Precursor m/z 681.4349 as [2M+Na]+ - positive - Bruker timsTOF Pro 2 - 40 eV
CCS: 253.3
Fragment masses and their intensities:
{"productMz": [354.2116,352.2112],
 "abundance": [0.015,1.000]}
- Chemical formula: C18H27N5O
- Assigned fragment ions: 352.2112 C18H27N5NaO+
- Anyone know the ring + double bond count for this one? 8
